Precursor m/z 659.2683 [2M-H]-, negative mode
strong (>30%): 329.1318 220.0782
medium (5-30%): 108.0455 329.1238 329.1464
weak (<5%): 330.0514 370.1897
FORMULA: C18H19FN2O3
PRECURSOR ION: C36H37F2N4O6-
GROUPS: amide; phenol; benzene ring; pyridine; piperidine; aryl fluoride
SMILES: Cc1cnccc1OC1CCN(C(=O)c2c(O)cccc2F)CC1
INSTRUMENT: Bruker timsTOF Pro 2
COLLISION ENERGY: stepped 20/40/60 eV
CCS: 247.7
